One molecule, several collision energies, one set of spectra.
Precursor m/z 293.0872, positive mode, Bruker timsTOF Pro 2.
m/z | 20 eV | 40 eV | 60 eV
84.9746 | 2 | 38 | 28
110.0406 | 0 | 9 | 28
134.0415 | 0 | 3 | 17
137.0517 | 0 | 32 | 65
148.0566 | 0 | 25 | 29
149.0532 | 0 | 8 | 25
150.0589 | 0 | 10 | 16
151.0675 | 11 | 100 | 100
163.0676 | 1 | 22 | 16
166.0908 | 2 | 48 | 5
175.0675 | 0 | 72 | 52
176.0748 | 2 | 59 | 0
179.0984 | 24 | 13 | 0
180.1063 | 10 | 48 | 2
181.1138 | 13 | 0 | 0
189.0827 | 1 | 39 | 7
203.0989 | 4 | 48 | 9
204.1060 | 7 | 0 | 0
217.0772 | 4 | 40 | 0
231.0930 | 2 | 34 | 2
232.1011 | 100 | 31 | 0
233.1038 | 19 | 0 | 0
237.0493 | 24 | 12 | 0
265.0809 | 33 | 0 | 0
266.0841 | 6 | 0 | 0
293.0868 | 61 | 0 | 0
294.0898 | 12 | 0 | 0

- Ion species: [M+H]+
- What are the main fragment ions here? 189.0827 C11H10FN2+; 181.1138 C10H14FN2+; 180.1063 C10H13FN2+; 179.0984 C10H12FN2+; 176.0748 C10H9FN2+; 175.0675 C10H8FN2+; 166.0908 C9H11FN2+; 163.0676 C9H8FN2+
- Top-ranked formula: C13H13FN4OS
- SMILES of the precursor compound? n1nc(C(=O)N2CCCN(C)c3ccc(F)cc32)cs1
